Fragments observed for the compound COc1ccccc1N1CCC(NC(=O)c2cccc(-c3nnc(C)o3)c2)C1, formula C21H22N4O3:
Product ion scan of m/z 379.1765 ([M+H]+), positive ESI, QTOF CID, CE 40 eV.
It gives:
big peaks, 30-100% at m/z 176.1076 [C11H14NO+]	187.0508 [C10H7N2O2+].
mid-size peaks, 5-30% at m/z 118.0293 [C7H4NO+]	120.0448 [C7H6NO+]	121.0528	133.0526	136.0762 [C8H10NO+]	148.0761 [C9H10NO+]	159.0557 [C9H7N2O+]	160.0760 [C10H10NO+]	161.0838	174.0918 [C11H12NO+]	191.1177 [C11H15N2O+]	256.1082 [C14H14N3O2+]	379.1765 [C21H23N4O3+].
small peaks, 0-5% at m/z 90.0341 [C6H4N+]	144.0813 [C10H10N+]	145.0887 [C10H11N+]	175.0985	200.0825 [C11H10N3O+].
Collision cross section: 199.1
